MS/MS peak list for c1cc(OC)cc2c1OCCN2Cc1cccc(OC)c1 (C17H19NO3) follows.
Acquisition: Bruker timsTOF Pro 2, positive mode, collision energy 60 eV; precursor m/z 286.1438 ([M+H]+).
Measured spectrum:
m (5 to 30%):
65.039; 77.039; 78.047; 95.050; 121.066; 122.062; 123.045; 164.071; 165.078
s (over 30%):
91.055; 135.032; 150.056
